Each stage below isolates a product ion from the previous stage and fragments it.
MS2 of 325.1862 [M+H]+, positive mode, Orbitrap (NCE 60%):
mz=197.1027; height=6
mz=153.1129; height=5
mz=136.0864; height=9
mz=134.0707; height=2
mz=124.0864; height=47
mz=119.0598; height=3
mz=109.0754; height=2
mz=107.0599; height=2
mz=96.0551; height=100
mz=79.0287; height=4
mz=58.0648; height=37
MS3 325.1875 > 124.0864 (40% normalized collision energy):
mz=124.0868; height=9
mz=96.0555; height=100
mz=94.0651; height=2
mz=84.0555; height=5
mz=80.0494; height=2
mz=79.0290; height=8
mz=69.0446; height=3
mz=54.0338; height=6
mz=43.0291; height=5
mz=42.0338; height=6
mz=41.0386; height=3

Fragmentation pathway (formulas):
C15H25N4O4+ -(C9H15NO4)-> C6H10N3+
What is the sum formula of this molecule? C15H24N4O4. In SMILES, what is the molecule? CCOC(=O)n1nc(N)c2c1C(C)(C)N(C(=O)OC(C)(C)C)C2.
